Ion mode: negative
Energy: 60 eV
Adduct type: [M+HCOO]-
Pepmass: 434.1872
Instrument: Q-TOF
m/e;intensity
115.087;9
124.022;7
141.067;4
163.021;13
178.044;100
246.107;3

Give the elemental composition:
C19H27N5O2S
Anyone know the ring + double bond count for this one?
9
Contained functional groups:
amide; piperidine; thiophene; pyrimidine
Any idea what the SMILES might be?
CCCNC(=O)CNC(=O)C1CCN(c2ncnc3sc(C)c(C)c23)CC1
